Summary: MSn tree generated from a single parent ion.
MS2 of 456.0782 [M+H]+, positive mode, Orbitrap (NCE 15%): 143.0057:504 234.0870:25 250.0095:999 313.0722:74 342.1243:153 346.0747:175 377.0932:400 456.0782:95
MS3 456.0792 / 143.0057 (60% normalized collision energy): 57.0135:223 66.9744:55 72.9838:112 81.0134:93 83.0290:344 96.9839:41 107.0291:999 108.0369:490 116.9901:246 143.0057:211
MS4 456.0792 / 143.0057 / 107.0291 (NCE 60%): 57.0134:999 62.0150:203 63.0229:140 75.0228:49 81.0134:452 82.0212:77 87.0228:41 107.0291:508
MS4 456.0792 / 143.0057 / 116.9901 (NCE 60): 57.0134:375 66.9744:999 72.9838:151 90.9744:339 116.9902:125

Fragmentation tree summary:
C19H20ClFN3O5S+, minus C12H15N3O5S gives C7H5ClF+, minus ClH gives C7H4F+
C19H20ClFN3O5S+, minus C12H15N3O5S gives C7H5ClF+, minus C2H2 gives C5H3ClF+
{"formula": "C19H19ClFN3O5S", "name": "N-(2-chloro-6-fluorobenzyl)-N-{[3-(2,5-dimethoxyphenyl)-1,2,4-oxadiazol-5-yl]methyl}methanesulfonamide", "smiles": "COc1ccc(OC)c(-c2noc(CN(Cc3c(F)cccc3Cl)S(C)(=O)=O)n2)c1"}
